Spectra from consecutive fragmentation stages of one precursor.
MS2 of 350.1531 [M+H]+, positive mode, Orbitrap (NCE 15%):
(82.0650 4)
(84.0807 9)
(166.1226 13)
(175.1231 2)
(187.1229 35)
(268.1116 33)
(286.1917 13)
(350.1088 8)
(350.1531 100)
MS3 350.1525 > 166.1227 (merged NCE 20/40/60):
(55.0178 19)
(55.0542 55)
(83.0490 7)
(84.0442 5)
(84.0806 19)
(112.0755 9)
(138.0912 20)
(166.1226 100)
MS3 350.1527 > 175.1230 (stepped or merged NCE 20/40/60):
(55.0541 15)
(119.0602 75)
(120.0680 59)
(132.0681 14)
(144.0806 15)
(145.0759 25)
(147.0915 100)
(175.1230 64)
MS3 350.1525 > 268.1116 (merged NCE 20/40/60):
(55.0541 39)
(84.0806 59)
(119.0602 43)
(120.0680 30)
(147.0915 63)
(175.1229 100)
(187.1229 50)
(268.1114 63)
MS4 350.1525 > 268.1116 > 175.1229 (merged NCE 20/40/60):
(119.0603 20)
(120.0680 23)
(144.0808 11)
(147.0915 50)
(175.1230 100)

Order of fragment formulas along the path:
C17H24N3O3S+ -(C7H8N2O2S)-> C10H16NO+
C17H24N3O3S+ -(C6H9NO3S)-> C11H15N2+
C17H24N3O3S+ -(C5H6O)-> C12H18N3O2S+ -(CH3NO2S)-> C11H15N2+
{"formula": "C17H23N3O3S", "smiles": "CN1c2ccccc2N(C2CCN(C(=O)C3CCC3)CC2)S1(=O)=O"}
